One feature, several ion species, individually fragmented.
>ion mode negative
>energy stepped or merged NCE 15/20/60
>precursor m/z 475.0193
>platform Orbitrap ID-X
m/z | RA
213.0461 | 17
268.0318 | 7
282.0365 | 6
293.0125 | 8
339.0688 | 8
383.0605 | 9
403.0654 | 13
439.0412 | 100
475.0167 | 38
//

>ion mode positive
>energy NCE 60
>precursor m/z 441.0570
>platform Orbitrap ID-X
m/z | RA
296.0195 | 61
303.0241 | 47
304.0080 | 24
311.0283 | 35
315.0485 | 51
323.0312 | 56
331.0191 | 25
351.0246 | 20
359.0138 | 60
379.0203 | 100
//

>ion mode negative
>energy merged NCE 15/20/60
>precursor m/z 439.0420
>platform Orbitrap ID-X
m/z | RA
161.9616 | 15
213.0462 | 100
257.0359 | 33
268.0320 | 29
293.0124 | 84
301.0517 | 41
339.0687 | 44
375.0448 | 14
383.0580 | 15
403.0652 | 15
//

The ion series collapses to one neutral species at 440.0499 from 475.0193 as [M+Cl]-, 440.0497 from 441.0570 as [M+H]+, 440.0493 from 439.0420 as [M-H]-.
Formula: C18H12ClF3N4O4
Fragments: from the [M+H]+ precursor, 379.0203 C16H7ClF3N4O2+; 359.0138 C16H6ClF2N4O2+; 323.0312 C14H7ClF3N4+; 315.0485 C15H6F3N4O+; 296.0195 C13H6ClF3N3+
Class: Quinoline carboxylic acids
Name: Delafloxacin
Smiles: C1C(O)CN1c1c(F)cc2c(=O)c(C(=O)O)cn(-c3nc(N)c(F)cc3F)c2c1Cl
